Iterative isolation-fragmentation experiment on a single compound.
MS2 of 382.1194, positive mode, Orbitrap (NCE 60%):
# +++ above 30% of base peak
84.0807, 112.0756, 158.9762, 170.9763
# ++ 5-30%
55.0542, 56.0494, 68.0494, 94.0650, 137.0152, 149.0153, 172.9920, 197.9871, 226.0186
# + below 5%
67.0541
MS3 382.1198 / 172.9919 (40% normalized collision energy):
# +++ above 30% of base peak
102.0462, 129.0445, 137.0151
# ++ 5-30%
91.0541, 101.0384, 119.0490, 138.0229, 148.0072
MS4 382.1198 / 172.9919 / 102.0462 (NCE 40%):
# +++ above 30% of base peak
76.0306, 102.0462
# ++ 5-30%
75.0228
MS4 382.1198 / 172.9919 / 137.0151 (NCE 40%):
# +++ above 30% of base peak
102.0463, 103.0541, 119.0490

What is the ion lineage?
C17H22Cl2N5O+, minus C9H15N5O gives C8H7Cl2+, minus Cl2H gives C8H6+
C17H22Cl2N5O+, minus C9H15N5O gives C8H7Cl2+, minus ClH gives C8H6Cl+
Which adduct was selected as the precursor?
[M+H]+
Anyone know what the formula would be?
C17H21Cl2N5O
Give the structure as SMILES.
O=C(NCc1cn(CCc2cc(Cl)ccc2Cl)nn1)C1CCNCC1
Which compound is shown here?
N-({1-[2-(2,5-dichlorophenyl)ethyl]-1H-1,2,3-triazol-4-yl}methyl)piperidine-4-carboxamide
